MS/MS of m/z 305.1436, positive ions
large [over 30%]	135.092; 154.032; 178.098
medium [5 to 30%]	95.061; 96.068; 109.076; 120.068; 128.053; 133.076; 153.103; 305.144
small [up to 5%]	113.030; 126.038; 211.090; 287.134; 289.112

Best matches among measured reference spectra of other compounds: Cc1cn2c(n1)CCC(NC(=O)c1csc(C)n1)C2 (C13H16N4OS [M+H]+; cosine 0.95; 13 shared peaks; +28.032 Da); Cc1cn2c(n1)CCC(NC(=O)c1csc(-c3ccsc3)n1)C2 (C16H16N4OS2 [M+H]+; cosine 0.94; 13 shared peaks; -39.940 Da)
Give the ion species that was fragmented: [M+H]+
Theoretical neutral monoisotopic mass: 304.1358
Elemental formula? C15H20N4OS
Assign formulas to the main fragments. 178.098 C9H12N3O+; 154.032 C7H8NOS+; 135.092 C8H11N2+; 133.076 C8H9N2+; 128.053 C6H10NS+
Identify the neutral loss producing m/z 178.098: C6H9NS
Propose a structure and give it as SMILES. Cc1cn2c(n1)CCC(NC(=O)c1csc(C(C)C)n1)C2
Which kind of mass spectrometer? Bruker timsTOF Pro 2
Energy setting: 40 eV
CCS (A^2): 176.4
